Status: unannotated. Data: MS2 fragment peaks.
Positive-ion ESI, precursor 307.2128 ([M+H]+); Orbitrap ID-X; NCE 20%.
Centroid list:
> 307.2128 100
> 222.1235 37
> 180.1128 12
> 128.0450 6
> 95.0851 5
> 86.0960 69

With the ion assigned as [M+H]+, the free molecule has mass 307.2128 - 1.0073 = 306.2055.
Neutral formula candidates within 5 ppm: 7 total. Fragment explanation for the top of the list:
C16H26N4O2 -0.2 ppm, 100%
C9H26N10S -2.4 ppm, 86%
C11H27ClN8 +2.6 ppm, 96%
C13H27FN4O3 -3.9 ppm, 57%
Checked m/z 128.0450 again - fits C4H6N3O2+ under C16H26N4O2, nothing fits under C11H27ClN8.
Selected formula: C16H26N4O2 (error -0.2 ppm, RDBE 6).
MS2 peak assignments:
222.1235 C11H16N3O2+, loss of piperidine (C5H11N)
180.1128 C9H14N3O+, loss of C7H13NO
128.0450 C4H6N3O2+, loss of C12H21N
95.0851 C7H11+, loss of C9H16N4O2
86.0960 C5H12N+, loss of C11H15N3O2
Annotation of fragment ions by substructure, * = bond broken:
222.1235 *C1(CNC(=O)c2noc(C)n2)CCCCC1
128.0450 *NC(=O)c1noc(C)n1
95.0851 *CC1(*)CCCCC1
86.0960 *N1CCCCC1
The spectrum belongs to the C16H26N4O2 compound Cc1nc(C(=O)NCC2(N3CCCCC3)CCCCC2)no1.
